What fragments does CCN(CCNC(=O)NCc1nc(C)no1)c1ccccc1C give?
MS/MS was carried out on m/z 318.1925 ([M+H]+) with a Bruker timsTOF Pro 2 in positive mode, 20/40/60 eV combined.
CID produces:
strong (>30%): 183.0892 99.0562
medium (5-30%): 318.1930 205.1343
weak (<5%): 120.0818 162.1285 179.1552 134.0975
